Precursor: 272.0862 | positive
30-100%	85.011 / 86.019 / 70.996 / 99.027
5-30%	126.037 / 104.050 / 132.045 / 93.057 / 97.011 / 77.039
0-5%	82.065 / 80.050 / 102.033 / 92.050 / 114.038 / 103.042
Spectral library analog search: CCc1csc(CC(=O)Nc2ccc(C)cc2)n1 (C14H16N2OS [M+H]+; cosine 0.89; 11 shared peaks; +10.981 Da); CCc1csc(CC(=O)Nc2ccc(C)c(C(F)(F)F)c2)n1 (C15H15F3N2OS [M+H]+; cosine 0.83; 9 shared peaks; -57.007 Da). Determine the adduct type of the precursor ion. [M+H]+. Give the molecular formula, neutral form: C14H13N3OS. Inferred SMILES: CCc1csc(Cn2ncc3ccccc3c2=O)n1. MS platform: Bruker timsTOF Pro 2. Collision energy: 60 eV.
